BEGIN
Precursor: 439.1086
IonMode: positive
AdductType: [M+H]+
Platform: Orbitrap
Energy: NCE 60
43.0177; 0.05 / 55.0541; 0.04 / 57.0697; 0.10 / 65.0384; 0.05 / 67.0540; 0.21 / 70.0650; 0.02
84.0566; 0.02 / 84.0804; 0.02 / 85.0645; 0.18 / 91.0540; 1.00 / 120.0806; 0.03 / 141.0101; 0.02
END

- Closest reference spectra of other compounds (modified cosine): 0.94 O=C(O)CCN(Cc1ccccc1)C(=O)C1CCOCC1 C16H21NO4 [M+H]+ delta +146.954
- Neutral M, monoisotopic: 438.1016
- Possible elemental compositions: C13H22F3N2O9P (-0.4 ppm), C20H23ClN2O5S (-0.7 ppm), C12H21ClF6N2O6 (+4.8 ppm); 155 CHNOPSFCl formulas within 5 ppm
- Which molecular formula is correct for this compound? C20H23ClN2O5S
- Looking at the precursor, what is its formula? C20H24ClN2O5S+
- Which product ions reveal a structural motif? 91.0540 = benzyl/tropylium; 57.0697 = butyl cation
- Identify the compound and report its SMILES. O=C(COc1ccc(S(=O)(=O)NCc2ccccc2)cc1Cl)NCC1CCCO1
